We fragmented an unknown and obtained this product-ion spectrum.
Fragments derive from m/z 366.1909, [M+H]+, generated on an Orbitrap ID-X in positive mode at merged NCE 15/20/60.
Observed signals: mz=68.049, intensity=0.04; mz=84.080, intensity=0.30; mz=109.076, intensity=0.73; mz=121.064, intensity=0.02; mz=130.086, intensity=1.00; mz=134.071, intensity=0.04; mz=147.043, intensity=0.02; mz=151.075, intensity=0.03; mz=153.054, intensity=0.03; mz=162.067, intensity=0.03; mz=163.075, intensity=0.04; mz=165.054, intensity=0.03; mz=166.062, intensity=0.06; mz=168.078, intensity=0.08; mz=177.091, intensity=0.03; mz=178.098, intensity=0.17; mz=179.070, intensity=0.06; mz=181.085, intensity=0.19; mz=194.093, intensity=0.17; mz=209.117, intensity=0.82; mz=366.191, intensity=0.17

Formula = C19H27NO6
Smiles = CCC(C(=O)N1CCCCC1C(=O)O)c1cc(OC)c(OC)c(OC)c1
